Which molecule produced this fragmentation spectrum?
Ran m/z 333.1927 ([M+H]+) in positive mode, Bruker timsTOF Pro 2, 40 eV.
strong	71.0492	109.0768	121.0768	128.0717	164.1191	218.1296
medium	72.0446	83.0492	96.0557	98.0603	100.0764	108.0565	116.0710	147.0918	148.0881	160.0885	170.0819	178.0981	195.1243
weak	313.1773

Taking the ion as [M+H]+, the neutral mass is 333.1927 - 1.0073 = 332.1854 Da.
Mass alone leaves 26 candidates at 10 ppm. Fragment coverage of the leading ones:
C17H24N4O3 +1.8 ppm, 99%
C11H25N8O2P +4.9 ppm, 98%
C10H21FN10O2 +6.4 ppm, 98%
Parsimony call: C17H24N4O3 (+1.8 ppm, RDBE 8) beats C11H25N8O2P, which covers the fragments equally but needs more heteroatom kinds.
Fragment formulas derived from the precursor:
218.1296 C12H16N3O+, loss of C5H9NO2
164.1191 C9H14N3+, loss of C8H11NO3
128.0717 C6H10NO2+, loss of C11H15N3O
121.0768 C7H9N2+, loss of C10H16N2O3
109.0768 C6H9N2+, loss of C11H16N2O3
100.0764 C5H10NO+, loss of C12H15N3O2
71.0492 C4H7O+, loss of C13H18N4O2
Cleaved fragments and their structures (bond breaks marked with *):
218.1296 *CCC(=O)N1CCN(c2ccccn2)CC1
164.1191 *N1CCN(c2ccccn2)CC1
128.0717 *CNC(=O)C1CCCO1
71.0492 *C1CCCO1
Output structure C(CC(=O)N1CCN(c2ccccn2)CC1)NC(=O)C1CCCO1, formula C17H24N4O3.
